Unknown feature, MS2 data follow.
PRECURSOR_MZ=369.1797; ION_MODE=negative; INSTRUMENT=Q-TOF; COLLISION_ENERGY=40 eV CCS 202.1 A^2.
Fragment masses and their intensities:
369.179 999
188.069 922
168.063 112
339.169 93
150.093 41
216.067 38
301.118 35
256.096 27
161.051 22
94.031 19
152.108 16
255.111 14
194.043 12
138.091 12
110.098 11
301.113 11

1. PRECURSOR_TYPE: [M-H]-
2. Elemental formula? C19H25F3N2O2
3. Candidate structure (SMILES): O=C(Nc1cccc(CCC(F)(F)F)c1)C1COCCN1C1CCCC1
